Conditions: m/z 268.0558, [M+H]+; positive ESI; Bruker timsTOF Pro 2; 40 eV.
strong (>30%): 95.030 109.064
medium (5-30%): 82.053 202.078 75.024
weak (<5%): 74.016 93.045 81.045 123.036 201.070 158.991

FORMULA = C11H10FN3O2S
NAME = 3-fluoro-N-(4-methylpyrimidin-2-yl)benzene-1-sulfonamide
SMILES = Cc1ccnc(NS(=O)(=O)c2cccc(F)c2)n1
